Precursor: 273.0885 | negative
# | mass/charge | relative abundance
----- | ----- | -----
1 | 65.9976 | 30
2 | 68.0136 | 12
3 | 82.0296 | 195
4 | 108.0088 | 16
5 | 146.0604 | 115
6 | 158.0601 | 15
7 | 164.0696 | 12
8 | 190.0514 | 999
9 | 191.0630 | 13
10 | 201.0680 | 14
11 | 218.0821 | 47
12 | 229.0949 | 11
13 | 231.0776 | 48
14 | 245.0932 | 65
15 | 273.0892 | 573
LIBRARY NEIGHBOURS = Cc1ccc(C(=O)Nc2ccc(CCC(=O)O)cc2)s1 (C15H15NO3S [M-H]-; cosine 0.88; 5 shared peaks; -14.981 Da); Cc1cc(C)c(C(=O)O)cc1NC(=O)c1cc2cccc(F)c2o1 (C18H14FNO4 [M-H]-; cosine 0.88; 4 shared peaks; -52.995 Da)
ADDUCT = [M-H]-
CANDIDATE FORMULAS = C7H20ClN4O3P (-1.4 ppm), C14H14N2O4 (+1.5 ppm), C17H13F3 (-4.2 ppm); 33 CHNOPSFCl formulas within 10 ppm
FORMULA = C14H14N2O4
FRAGMENTS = 190.0514 C10H8NO3-; 146.0604 C9H8NO-; 82.0296 C4H4NO-
SMILES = O=C(O)CCc1ccc(NC(=O)Cc2ccon2)cc1
NAME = 3-{4-[2-(1,2-oxazol-3-yl)acetamido]phenyl}propanoic acid
INSTRUMENT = Bruker timsTOF Pro 2
COLLISION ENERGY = 20 eV
CCS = 157.9
